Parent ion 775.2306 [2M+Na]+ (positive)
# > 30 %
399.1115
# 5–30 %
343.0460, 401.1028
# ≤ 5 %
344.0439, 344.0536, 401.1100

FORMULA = C17H20N4O4S
PRECURSOR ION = C34H40N8NaO8S2+
INSTRUMENT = Bruker timsTOF Pro 2
COLLISION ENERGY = 40 eV
CCS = 275.6
